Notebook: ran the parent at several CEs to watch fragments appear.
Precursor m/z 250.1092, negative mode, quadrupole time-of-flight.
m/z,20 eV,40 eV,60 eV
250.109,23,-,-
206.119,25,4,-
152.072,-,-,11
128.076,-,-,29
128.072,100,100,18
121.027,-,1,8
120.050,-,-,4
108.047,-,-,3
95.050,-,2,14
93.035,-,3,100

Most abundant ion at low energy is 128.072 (C6H10NO2-); at high energy it is 93.035 (C6H5O-).
1. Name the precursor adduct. [M-H]-
2. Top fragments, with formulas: 206.119 C12H16NO2-; 152.072 C8H10NO2-; 128.072 C6H10NO2-; 95.050 C6H7O-; 93.035 C6H5O-
3. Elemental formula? C13H17NO4
4. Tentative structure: O=C(O)C1CCCCN1C(=O)CCc1ccco1
5. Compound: (2R)-1-[3-(furan-2-yl)propanoyl]piperidine-2-carboxylic acid
